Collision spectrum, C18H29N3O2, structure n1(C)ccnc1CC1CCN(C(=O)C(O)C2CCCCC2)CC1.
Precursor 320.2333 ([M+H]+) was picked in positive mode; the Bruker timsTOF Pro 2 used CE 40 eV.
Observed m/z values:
67.0551 21 C5H7+
95.0611 33 C5H7N2+
95.0861 196 C7H11+
96.0688 81 C5H8N2+
123.0809 35 C8H11O+
163.1233 999 C10H15N2+
178.1347 24 C10H16N3+
180.1500 873 C10H18N3+
206.1334 204
208.1451 149 C11H18N3O+
274.2280 21 C17H28N3+
302.2235 25 C18H28N3O+
320.2342 68 C18H30N3O2+
